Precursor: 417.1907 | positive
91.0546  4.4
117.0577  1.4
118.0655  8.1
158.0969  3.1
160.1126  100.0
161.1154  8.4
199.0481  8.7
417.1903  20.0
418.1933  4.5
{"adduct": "[M+H]+", "neutral_mass": "416.1824", "formula": "C22H23F3N4O", "groups": "amide, aniline nitrogen, benzene ring, pyrrolidine, imidazole, trifluoromethyl", "smiles": "CN(Cc1ccccc1N1CCCC1)C(=O)Cn1c(C(F)(F)F)nc2ccccc21", "name": "N-methyl-N-{[2-(pyrrolidin-1-yl)phenyl]methyl}-2-[2-(trifluoromethyl)-1H-1,3-benzodiazol-1-yl]acetamide", "instrument": "Bruker timsTOF Pro 2", "collision_energy": "20/40/60 eV combined", "ccs": "187.9"}
